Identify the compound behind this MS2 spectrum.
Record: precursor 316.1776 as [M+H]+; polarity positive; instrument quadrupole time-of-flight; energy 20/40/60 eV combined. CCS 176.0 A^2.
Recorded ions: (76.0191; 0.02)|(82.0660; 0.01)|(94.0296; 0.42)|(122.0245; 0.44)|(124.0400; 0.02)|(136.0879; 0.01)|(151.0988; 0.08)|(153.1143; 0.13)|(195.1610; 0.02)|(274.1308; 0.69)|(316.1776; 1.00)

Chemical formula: C16H21N5O2. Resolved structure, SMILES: CC(C)n1cnnc1C1CCN(C(=O)c2cncc(O)c2)CC1.
